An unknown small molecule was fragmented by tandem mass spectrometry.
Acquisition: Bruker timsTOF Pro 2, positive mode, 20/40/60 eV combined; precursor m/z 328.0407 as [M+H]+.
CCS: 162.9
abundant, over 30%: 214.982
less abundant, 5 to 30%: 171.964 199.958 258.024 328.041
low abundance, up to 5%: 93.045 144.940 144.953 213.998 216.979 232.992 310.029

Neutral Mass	327.0331
Precursor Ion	C11H15BrN5O2+
Fragments	258.024 C9H13BrN3O+; 214.982 C7H8BrN2O+; 213.998 C7H9BrN3+; 171.964 C5H5BrN2+
Formula	C11H14BrN5O2
Rdbe	7
Groups	amide; pyrazole; aryl bromide
Smiles	CC(C)c1n[nH]c(C(=O)NC(C)c2ncon2)c1Br
